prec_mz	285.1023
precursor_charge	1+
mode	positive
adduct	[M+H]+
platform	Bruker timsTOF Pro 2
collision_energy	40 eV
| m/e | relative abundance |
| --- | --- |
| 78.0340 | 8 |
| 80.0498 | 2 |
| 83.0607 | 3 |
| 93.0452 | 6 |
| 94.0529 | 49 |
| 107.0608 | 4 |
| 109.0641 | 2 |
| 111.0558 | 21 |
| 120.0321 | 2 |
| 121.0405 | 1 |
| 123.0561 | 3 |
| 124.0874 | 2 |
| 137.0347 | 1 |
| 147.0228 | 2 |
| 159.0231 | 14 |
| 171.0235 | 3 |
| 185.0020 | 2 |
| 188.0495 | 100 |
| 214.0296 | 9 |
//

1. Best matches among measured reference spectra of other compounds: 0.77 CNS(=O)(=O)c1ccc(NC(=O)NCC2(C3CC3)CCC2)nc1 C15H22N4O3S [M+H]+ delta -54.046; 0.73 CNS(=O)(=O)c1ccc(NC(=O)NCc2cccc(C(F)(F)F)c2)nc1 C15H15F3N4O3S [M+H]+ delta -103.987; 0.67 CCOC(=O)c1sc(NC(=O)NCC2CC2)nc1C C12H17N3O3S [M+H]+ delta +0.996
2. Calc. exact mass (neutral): 284.0943
3. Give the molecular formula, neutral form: C11H16N4O3S
4. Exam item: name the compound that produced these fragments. 3-cyclobutyl-1-[5-(methylsulfamoyl)pyridin-2-yl]urea
5. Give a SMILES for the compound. CNS(=O)(=O)c1ccc(NC(=O)NC2CCC2)nc1
